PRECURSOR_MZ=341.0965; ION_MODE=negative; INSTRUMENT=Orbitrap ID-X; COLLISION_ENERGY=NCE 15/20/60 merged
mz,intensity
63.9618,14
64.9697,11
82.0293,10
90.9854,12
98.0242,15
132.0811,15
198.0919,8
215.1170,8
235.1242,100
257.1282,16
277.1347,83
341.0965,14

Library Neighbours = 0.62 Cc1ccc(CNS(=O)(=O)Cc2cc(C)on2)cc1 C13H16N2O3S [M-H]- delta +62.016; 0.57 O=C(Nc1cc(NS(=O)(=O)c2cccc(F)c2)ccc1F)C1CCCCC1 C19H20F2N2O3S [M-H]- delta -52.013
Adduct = [M-H]-
Candidate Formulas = C17H20ClFO4 (+1.1 ppm), C15H19FN2O4S (-3.4 ppm), C13H13F3N6O2 (-4.2 ppm); 46 CHNOPSFCl formulas within 5 ppm
Formula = C15H19FN2O4S
Fragments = 277.1347 C15H18FN2O2-, 257.1282 C15H17N2O2-, 235.1242 C13H16FN2O-, 132.0811 C9H10N-, 98.0242 C4H4NO2-
Groups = amide; sulfone; benzene ring; aryl fluoride
Smiles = CC(=O)NCC(=O)N1CCC(c2ccccc2F)S(=O)(=O)CC1
